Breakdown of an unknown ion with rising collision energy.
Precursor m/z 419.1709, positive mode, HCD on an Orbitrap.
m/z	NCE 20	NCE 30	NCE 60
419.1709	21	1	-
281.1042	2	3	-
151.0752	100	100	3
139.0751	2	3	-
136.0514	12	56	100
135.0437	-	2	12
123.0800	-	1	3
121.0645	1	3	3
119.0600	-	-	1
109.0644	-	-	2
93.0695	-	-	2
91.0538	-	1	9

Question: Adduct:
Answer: [M+H]+
Question: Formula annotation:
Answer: C23H22N4O4
Question: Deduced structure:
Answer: COc1ccc(-c2nnc(-c3cccnc3NCc3cccc(OC)c3OC)o2)cc1
Question: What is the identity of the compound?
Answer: N-[(2,3-DIMETHOXYPHENYL)METHYL]-3-[5-(4-METHOXYPHENYL)-1,3,4-OXADIAZOL-2-YL]PYRIDIN-2-AMINE
